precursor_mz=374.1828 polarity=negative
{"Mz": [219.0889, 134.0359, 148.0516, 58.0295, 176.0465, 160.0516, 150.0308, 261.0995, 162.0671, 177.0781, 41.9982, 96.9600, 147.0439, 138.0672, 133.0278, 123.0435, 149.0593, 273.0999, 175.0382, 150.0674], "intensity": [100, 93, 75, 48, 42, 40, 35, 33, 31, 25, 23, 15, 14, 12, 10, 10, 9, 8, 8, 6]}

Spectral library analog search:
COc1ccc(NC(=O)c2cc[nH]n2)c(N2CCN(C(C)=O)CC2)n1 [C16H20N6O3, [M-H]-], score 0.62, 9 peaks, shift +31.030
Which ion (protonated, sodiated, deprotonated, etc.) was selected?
[M-H]-
Formula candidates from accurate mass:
C16H27F2N5OS (-1.0 ppm), C14H30FNO9 (-1.0 ppm), C18H25N5O4 (-1.5 ppm), C12H31Cl2N7O2 (-4.1 ppm), C15H26FN5O5 (-4.6 ppm); 29 CHNOPSFCl formulas within 5 ppm
MolecularFormula:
C18H25N5O4
Structure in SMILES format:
COc1ccc(NC(=O)C2CCNC(=O)C2)c(N2CCN(C(C)=O)CC2)n1
Instrument:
Orbitrap ID-X
Collision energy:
NCE 60
